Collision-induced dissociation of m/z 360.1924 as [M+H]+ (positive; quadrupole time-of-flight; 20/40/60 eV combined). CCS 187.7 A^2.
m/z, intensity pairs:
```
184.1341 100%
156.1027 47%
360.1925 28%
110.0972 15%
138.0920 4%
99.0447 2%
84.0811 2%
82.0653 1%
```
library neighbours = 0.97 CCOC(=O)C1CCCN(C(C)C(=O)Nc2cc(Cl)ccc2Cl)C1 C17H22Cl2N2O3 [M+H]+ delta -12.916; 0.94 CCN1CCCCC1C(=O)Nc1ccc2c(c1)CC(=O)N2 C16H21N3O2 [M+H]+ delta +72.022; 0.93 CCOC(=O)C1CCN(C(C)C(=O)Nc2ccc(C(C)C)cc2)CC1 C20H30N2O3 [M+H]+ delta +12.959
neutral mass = 359.1845
candidate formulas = C19H25N3O4 (+1.7 ppm), C20H26FN3S (+5.5 ppm), C14H23F2N7O2 (-8.4 ppm); 50 CHNOPSFCl formulas within 10 ppm
formula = C19H25N3O4
groups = ester; amide; lactam; tertiary amine; benzene ring; piperidine
smiles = C1(C(=O)OCC)CCCN(C(C)C(=O)N2CC(=O)Nc3ccccc32)C1
